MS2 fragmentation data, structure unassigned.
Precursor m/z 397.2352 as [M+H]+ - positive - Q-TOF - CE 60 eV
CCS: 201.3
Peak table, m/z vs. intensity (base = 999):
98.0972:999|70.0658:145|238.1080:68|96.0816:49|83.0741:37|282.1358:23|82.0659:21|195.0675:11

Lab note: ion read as [M+H]+, so M = 397.2352 - 1.0073 = 396.2279 Da.
Elemental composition C21H28N6O2 (+1.4 ppm, RDBE 11), picked from 55 formulas within 10 ppm.
Explained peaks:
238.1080 C13H12N5+, loss of C8H17NO2
98.0972 C6H12N+, loss of C15H17N5O2
96.0816 C6H10N+, loss of C15H19N5O2
83.0741 C5H9N+, loss of C16H20N5O2
70.0658 C4H8N+, loss of C17H21N5O2
Our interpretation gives N-{2-[(1-methylpiperidin-4-yl)amino]phenyl}-2-(morpholin-4-yl)pyrimidine-4-carboxamide (C21H28N6O2): CN1CCC(Nc2ccccc2NC(=O)c2ccnc(N3CCOCC3)n2)CC1
